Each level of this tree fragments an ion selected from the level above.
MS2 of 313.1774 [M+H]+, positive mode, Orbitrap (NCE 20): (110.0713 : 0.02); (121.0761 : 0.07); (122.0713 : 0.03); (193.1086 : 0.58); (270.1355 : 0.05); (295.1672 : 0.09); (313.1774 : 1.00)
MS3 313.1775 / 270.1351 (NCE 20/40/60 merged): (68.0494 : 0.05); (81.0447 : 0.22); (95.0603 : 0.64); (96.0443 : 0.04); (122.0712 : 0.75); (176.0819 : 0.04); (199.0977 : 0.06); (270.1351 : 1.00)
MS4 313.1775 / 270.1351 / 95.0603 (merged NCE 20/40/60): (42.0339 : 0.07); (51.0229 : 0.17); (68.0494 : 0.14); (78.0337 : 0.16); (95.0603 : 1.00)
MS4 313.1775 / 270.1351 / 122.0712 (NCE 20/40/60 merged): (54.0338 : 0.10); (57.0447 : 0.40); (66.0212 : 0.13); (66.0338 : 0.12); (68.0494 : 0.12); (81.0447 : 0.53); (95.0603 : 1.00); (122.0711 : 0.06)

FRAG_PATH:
C16H21N6O+, minus C2H5N gives C14H16N5O+, minus C9H9N3O gives C5H7N2+
C16H21N6O+, minus C2H5N gives C14H16N5O+, minus C8H8N2O gives C6H8N3+
{"formula": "C16H20N6O", "smiles": "c1(NC)nc(C)cc(C(=O)N2CCN(c3ccccn3)CC2)n1"}
